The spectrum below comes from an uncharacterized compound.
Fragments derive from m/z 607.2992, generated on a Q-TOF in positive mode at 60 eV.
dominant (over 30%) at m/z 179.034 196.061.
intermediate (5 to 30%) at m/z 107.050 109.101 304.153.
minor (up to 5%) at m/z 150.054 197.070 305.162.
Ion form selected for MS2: [2M+H]+. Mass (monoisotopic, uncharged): 303.1471. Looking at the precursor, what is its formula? C34H43N2O8+. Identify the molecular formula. C17H21NO4. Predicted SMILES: C1CC=CCCC(NC(=O)c2ccc(OCC(=O)O)cc2)C1. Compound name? 2-{4-[(cyclooct-4-en-1-yl)carbamoyl]phenoxy}acetic acid.
